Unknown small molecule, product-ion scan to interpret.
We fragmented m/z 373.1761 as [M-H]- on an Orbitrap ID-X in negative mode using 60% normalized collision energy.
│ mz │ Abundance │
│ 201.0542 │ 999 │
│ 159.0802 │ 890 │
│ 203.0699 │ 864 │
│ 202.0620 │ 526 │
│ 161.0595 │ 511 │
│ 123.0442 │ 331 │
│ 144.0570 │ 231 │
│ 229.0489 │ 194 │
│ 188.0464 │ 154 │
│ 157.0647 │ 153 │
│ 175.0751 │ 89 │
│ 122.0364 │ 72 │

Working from [M-H]-: M = 373.1761 + 1.0073 = 374.1834 Da.
The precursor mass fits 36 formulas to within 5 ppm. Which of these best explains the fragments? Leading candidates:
C14H27N6O4P +0.6 ppm, 76%
C18H28F2N2O2S -1.5 ppm, 100%
C13H23FN8O4 +2.0 ppm, 76%
C20H26N2O5 -2.1 ppm, 100%
C19H29F2O3P +3.0 ppm, 76%
Equal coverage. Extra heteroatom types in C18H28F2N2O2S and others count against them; C20H26N2O5 stands (-2.1 ppm, RDBE 9).
Fragment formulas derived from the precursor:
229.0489 C13H9O4-, loss of C7H16N2O
203.0699 C12H11O3-, loss of C8H14N2O2
202.0620 C12H10O3-, loss of C8H15N2O2
201.0542 C12H9O3-, loss of C8H16N2O2
188.0464 C11H8O3-, loss of C9H17N2O2
161.0595 C10H9O2-, loss of C10H16N2O3
159.0802 C11H11O-, loss of C9H14N2O4
157.0647 C11H9O-, loss of C9H16N2O4
144.0570 C10H8O-, loss of C10H17N2O4
The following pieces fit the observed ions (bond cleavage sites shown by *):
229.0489 *C(=O)Cc1c(C)c2ccc(O)c(C)c2oc1=O
203.0699 *Cc1c(C)c2ccc(O)c(C)c2oc1=O
202.0620 *Cc1c(C)c2ccc(O)c(C)c2oc1=O
201.0542 *Cc1c(C)c2ccc(O)c(C)c2oc1=O
Candidate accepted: Cc1c(CC(=O)NCCCN2CCOCC2)c(=O)oc2c(C)c(O)ccc12, C20H26N2O5.
